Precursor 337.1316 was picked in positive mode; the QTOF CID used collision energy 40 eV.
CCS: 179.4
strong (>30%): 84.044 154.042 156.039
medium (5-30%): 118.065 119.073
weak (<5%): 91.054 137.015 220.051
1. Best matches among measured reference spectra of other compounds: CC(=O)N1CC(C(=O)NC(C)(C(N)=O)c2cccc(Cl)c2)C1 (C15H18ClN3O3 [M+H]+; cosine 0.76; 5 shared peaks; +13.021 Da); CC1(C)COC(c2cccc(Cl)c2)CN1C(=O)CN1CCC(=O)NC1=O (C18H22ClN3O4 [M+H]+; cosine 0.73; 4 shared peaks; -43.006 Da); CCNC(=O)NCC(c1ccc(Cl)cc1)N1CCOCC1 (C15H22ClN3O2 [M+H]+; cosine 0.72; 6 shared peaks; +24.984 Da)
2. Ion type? [M+H]+
3. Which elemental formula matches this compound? C17H21ClN2O3
4. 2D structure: CC1(C)COC(c2cccc(Cl)c2)CN1C(=O)C1CCC(=O)N1
